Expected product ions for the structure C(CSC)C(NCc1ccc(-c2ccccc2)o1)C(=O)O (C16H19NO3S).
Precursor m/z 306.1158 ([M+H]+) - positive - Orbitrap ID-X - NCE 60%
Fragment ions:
Dominant (>30%): 157.064 [C11H9O+] / 144.080 [C10H10N+] / 128.062 [C10H8+]. Intermediate (5-30%): 155.060 / 129.069 [C10H9+] / 121.027 / 121.010 / 105.033 / 95.049 / 83.990 [C3H2NS+].
